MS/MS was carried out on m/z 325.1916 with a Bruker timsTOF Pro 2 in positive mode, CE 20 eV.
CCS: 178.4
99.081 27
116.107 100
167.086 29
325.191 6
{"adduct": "[M+H]+", "neutral_mass": "324.1838", "formula": "C20H24N2O2", "precursor_ion": "C20H25N2O2+", "fragments": "167.086 C13H11+; 116.107 C6H14NO+; 99.081 C6H11O+", "smiles": "O1CCCC1C(C)NC(=O)NC(c1ccccc1)c1ccccc1"}
